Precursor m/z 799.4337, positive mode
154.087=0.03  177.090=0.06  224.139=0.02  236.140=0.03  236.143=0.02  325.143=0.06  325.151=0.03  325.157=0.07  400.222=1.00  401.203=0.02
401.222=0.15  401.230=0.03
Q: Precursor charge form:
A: [2M+H]+
Q: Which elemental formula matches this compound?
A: C18H25N9O2
Q: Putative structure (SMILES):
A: C1(=O)CC(CNc2nc(N)nc3c2cnn3C)C(c2cnn(C)c2)N1CCOC
Q: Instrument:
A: Bruker timsTOF Pro 2
Q: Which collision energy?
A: 40 eV
